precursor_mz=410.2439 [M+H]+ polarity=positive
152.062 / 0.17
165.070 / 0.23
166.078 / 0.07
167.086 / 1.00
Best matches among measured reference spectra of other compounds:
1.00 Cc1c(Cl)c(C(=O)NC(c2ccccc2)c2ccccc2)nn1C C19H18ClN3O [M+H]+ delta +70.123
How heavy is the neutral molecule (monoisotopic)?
409.2365
Write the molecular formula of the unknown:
C24H31N3O3
Label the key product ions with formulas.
167.086 C13H11+; 166.078 C13H10+; 165.070 C13H9+
Mass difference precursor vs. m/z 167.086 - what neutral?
C11H21N3O3
Functional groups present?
carboxylic acid; tertiary amine; urea; benzene ring; piperazine
Give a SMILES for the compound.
CCC(C)C(NC(=O)N1CCN(C(c2ccccc2)c2ccccc2)CC1)C(=O)O
Which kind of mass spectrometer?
Orbitrap ID-X
Which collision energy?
60% (normalized)
